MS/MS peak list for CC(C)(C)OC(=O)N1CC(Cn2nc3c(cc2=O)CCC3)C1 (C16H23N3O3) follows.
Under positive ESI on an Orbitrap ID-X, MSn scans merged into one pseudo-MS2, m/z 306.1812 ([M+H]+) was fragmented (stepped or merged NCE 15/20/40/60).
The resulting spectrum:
msms <- data.frame(productMz = c(70.065, 79.054, 95.049, 121.076, 137.071, 149.071, 161.071, 177.102, 189.102, 206.129, 232.108, 250.119),
  rel_int = c(5, 3, 6, 7, 10, 18, 4, 11, 31, 13, 3, 100),
  annotation = c("C4H8N+", NA, NA, "C7H9N2+", "C7H9N2O+", "C8H9N2O+", "C9H9N2O+", "C10H13N2O+", "C11H13N2O+", "C11H16N3O+", "C12H14N3O2+", "C12H16N3O3+"))
